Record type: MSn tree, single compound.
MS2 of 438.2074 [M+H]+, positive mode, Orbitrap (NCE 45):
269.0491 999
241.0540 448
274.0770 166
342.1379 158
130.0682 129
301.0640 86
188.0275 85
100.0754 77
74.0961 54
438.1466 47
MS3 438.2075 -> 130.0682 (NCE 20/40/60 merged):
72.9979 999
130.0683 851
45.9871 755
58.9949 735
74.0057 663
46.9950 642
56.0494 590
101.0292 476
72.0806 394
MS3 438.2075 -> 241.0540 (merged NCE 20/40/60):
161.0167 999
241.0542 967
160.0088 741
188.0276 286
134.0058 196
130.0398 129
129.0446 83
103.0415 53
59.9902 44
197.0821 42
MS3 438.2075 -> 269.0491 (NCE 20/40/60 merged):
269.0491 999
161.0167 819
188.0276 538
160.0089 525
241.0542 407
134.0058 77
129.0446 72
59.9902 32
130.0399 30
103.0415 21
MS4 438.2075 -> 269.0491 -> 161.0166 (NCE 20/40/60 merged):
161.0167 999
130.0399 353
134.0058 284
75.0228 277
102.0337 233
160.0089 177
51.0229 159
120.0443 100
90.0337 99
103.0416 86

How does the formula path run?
C22H28N7OS+ -(C16H16N6O)-> C6H12NS+
C22H28N7OS+ -(C10H19N3O)-> C12H9N4S+
C22H28N7OS+ -(C9H19N3)-> C13H9N4OS+
1. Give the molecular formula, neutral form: C22H27N7OS
2. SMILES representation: CCN(CC)C(=O)CSc1nc2ccccc2c2nc(CCn3nc(C)cc3C)nn12
